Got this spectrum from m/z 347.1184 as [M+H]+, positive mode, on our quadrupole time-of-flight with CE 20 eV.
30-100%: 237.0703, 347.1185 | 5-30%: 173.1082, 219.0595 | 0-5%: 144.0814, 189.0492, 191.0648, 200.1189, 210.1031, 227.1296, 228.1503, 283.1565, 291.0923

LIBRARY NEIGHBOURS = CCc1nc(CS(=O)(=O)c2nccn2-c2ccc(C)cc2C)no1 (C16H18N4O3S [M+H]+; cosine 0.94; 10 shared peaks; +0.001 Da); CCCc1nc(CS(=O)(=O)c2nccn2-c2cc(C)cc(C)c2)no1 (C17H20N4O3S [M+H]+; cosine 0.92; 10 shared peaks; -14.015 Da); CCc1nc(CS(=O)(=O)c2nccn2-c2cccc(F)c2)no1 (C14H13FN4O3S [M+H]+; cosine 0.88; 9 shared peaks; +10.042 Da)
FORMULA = C16H18N4O3S
SMILES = CCc1nc(CS(=O)(=O)c2nccn2-c2cccc(C)c2C)no1
